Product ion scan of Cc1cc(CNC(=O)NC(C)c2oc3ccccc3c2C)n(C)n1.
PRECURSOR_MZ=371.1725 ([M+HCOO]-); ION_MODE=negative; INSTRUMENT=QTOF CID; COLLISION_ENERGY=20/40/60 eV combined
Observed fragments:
93.0353	0.045
131.0515	0.050
133.0661	0.957
174.0927	1.000
200.0715	0.077
205.1093	0.056
325.1663	0.924
